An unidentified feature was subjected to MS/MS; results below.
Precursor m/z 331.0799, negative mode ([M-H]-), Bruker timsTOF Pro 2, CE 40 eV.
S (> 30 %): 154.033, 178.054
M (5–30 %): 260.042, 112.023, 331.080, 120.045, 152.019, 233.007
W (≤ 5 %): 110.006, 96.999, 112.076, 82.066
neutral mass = 332.0864
precursor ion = C13H19N2O4S2-
fragments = 260.042 C10H14NO3S2-, 178.054 C6H12NO3S-, 154.033 C7H8NOS-
formula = C13H20N2O4S2
rdbe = 5
groups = amide, sulfonamide, thiophene
smiles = CC(=O)NCc1ccc(S(=O)(=O)NC(C)C2CCCO2)s1
